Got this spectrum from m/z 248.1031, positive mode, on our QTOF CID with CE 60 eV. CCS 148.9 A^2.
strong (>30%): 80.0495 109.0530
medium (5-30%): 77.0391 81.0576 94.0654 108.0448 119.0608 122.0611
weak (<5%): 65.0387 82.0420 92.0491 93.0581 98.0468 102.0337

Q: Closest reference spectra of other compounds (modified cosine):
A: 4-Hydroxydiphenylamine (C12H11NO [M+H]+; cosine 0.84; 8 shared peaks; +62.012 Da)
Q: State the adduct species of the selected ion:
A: [M+H]+
Q: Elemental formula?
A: C12H13N3O3
Q: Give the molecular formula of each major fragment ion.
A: 109.0530 C6H7NO+, 108.0448 C6H6NO+, 80.0495 C5H6N+
Q: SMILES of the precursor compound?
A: CC(=O)Nc1ccc(OCc2nnc(C)o2)cc1
Q: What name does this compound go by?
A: N-{4-[(5-methyl-1,3,4-oxadiazol-2-yl)methoxy]phenyl}acetamide
